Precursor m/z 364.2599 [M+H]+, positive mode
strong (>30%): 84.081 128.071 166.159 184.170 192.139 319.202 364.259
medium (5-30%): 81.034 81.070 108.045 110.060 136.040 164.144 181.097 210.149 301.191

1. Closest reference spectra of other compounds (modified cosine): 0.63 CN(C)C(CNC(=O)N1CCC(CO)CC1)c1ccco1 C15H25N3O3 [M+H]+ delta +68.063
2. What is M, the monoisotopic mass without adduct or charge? 363.2522
3. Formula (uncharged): C20H33N3O3
4. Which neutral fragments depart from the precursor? C2H7N (dimethylamine or ethylamine) to 319.202
5. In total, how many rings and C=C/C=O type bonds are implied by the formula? 6
6. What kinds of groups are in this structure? alcohol, tertiary amine, urea, piperidine, furan
7. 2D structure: CN(C)C(CNC(=O)N1CCCCC1C1CCCCC1O)c1ccco1
8. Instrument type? Bruker timsTOF Pro 2
9. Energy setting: 20/40/60 eV combined
10. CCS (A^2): 192.7
